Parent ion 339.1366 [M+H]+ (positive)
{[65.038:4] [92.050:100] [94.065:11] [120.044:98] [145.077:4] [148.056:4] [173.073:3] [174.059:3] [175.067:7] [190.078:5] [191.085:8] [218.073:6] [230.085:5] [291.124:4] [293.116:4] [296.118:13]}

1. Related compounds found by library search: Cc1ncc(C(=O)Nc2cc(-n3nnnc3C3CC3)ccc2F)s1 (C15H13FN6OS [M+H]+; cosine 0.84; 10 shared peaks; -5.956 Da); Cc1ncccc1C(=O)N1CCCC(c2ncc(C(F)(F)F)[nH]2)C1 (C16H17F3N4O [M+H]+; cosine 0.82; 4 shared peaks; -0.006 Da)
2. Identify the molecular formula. C17H15FN6O
3. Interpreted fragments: 120.044 C7H6NO+; 94.065 C6H8N+; 92.050 C6H6N+
4. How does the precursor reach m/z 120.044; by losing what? C10H10FN5
5. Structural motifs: amide, benzene ring, pyridine, aryl fluoride
6. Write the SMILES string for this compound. C1CC1c1nnnn1-c1ccc(F)c(NC(=O)c2ccc(C)nc2)c1
7. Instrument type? Bruker timsTOF Pro 2
8. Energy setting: 40 eV
9. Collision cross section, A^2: 178.6
